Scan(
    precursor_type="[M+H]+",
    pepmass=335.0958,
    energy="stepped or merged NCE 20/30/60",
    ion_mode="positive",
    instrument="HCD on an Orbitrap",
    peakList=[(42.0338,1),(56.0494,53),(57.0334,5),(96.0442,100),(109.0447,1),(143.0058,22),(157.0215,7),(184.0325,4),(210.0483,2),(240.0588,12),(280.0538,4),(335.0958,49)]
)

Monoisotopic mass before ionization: 334.0884. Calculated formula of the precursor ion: C17H17ClFN2O2+. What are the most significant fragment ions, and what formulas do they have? 240.0588 C12H12ClFNO+, 157.0215 C8H7ClF+, 143.0058 C7H5ClF+, 96.0442 C5H6NO+, 56.0494 C3H6N+. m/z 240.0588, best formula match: C12H12ClFNO+. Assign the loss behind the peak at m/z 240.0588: C5H5NO. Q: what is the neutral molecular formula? C17H16ClFN2O2. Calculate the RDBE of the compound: 10. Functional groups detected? amide; benzene ring; pyridine; aryl fluoride; aryl chloride. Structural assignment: c1cnccc1OC1CN(C(=O)CCc2ccc(F)c(Cl)c2)C1. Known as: 3-(3-chloro-4-fluorophenyl)-1-[3-(pyridin-4-yloxy)azetidin-1-yl]propan-1-one.
